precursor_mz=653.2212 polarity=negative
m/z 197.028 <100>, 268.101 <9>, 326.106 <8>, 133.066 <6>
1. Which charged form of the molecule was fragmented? [2M-H]-
2. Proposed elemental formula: C15H21NO5S
3. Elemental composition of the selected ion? C30H41N2O10S2-
4. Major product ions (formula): 326.106 C15H20NO5S-; 268.101 C13H18NO3S-; 197.028 C9H9O3S-; 133.066 C9H9O-
5. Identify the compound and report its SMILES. CCC(C)N(CC(=O)O)S(=O)(=O)c1ccc2c(c1)CC(C)O2
6. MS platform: Bruker timsTOF Pro 2
7. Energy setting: 60 eV
8. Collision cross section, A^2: 241.4
